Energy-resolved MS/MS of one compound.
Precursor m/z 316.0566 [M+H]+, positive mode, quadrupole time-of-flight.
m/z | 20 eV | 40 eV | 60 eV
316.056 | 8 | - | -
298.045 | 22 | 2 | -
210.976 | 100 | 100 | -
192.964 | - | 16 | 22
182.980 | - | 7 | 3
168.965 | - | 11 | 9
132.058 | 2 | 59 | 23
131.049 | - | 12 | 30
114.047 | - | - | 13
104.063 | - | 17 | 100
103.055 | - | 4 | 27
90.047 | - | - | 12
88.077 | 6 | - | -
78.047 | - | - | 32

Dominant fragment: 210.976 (C9H8BrO+) at low energy, 104.063 (C8H8+) at high energy.
Question: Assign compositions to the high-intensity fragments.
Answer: 298.045 C13H17BrNO2+, 210.976 C9H8BrO+, 192.964 C9H6Br+, 168.965 C7H6Br+, 132.058 C9H8O+, 131.049 C9H7O+, 114.047 C9H6+, 104.063 C8H8+
Question: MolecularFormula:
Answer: C13H18BrNO3
Question: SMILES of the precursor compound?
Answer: c1c(Br)ccc(CC)c1C(=O)NC(C)(CO)CO
